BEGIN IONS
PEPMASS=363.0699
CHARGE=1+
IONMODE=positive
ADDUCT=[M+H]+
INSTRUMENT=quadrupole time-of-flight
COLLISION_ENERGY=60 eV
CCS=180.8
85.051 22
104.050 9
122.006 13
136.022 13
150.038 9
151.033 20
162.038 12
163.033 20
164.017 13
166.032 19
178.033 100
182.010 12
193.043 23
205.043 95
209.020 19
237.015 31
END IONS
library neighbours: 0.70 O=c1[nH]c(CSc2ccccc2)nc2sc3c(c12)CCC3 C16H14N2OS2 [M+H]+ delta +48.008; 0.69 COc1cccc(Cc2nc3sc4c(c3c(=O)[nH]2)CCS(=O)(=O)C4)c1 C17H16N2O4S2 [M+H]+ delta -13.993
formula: C14H14N6O2S2
fragments: 237.015 C10H9N2OS2+; 209.020 C9H9N2S2+; 205.043 C10H9N2OS+; 193.043 C9H9N2OS+; 163.033 C8H7N2S+; 151.033 C7H7N2S+; 85.051 C2H5N4+
smiles: O=C(CSCc1nc2sc3c(c2c(=O)[nH]1)CCC3)Nc1nnc[nH]1
